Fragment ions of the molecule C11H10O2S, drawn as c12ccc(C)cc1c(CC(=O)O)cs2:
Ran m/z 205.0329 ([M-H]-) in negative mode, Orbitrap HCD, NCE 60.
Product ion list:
41.0030  20, 111.0248  100, 135.0244  23
